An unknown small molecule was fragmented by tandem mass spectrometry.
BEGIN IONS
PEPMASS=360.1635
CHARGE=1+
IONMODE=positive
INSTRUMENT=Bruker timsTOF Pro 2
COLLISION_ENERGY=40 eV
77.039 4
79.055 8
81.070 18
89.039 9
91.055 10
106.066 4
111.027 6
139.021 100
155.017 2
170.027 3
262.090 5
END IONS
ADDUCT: [M+H]+
FORMULA: C20H25NO3S
SMILES: C(NC1CC(O)C1(C)C)c1ccc(S(=O)(=O)c2ccc(C)cc2)cc1
